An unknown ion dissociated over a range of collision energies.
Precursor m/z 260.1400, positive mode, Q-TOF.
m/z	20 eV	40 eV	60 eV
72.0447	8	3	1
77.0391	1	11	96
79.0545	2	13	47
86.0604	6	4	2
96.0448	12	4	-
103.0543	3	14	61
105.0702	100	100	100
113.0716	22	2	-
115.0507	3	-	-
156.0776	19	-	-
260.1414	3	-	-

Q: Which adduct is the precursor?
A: [M+H]+
Q: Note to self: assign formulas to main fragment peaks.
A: 156.0776 C6H10N3O2+, 113.0716 C5H9N2O+, 105.0702 C8H9+, 103.0543 C8H7+, 96.0448 C5H6NO+, 79.0545 C6H7+, 77.0391 C6H5+
Q: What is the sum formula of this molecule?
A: C14H17N3O2
Q: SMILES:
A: N(C(=O)Nc1c(C)noc1C)C(C)c1ccccc1
Q: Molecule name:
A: 3-(3,5-dimethyl-1,2-oxazol-4-yl)-1-(1-phenylethyl)urea
